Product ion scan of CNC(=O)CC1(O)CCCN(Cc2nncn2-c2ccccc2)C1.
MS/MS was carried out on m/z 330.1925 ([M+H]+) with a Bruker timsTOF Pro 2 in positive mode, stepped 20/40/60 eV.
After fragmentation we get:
[330.1928, 170]
[312.1834, 39]
[185.1298, 1000]
[167.1187, 157]
[155.1185, 48]
[142.0868, 41]
[138.0921, 35]
[136.0763, 110]
[124.0762, 59]
[112.0762, 134]
[108.0814, 31]
[96.0811, 87]
